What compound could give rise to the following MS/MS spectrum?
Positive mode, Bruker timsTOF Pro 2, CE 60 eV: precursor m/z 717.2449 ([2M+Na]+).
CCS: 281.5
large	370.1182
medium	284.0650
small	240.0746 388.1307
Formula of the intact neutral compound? C17H18FN3O4. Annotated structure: Cc1c(C(=O)OCC2CC(F)C2)nnn1-c1ccc2c(c1)OCCO2.
